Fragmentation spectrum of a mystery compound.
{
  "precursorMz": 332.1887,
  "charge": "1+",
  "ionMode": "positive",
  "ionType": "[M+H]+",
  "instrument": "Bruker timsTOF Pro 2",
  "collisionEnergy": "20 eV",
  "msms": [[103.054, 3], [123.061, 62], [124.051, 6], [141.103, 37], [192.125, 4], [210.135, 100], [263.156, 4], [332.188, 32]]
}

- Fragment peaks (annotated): 263.156 C15H20FN2O+; 210.135 C9H16N5O+; 192.125 C9H14N5+; 141.103 C7H13N2O+; 124.051 C5H6N3O+; 123.061 C8H8F+; 103.054 C8H7+
- So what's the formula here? C17H22FN5O
- double_bond_equivalents: 9
- List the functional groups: amide; tertiary amine; benzene ring; piperazine; aryl fluoride
- Connectivity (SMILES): CC(c1ccccc1F)N1CCN(C(=O)CCn2cncn2)CC1
